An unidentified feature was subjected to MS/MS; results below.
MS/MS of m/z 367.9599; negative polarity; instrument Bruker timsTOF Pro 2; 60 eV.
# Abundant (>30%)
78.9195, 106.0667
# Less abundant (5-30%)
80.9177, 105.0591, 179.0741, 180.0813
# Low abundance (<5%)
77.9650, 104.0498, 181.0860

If [M-H]- is correct, the neutral compound is 367.9599 + 1.0073 = 368.9672 Da.
The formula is C14H12BrNO4S (+0.4 ppm, RDBE 9).
Taking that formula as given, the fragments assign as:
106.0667 C7H8N-, loss of C7H3BrO4S
105.0591 C7H7N-, loss of C7H4BrO4S
104.0498 C7H6N-, loss of C7H5BrO4S
78.9195 Br-, loss of C14H11NO4S; bromide
These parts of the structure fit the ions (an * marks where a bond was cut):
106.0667 *Nc1ccc(C)cc1*
105.0591 *Nc1ccc(C)cc1*
104.0498 *Nc1ccc(C)cc1*
Pretty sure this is Cc1ccc(NS(=O)(=O)c2ccccc2Br)c(C(=O)O)c1 - formula checks out as C14H12BrNO4S.
